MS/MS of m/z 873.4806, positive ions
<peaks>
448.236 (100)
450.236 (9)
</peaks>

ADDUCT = [2M+Na]+
NEUTRAL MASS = 425.2461
FORMULA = C20H35N5O3S
INSTRUMENT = Bruker timsTOF Pro 2
COLLISION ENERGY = stepped 20/40/60 eV
CCS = 284.0
